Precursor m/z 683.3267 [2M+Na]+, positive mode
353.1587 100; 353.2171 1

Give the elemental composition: C17H22N4O3
Which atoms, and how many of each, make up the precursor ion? C34H44N8NaO6+
Major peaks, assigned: 353.1587 C17H22N4NaO3+
Which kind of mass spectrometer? Bruker timsTOF Pro 2
Collision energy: 20 eV
Collision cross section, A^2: 269.5
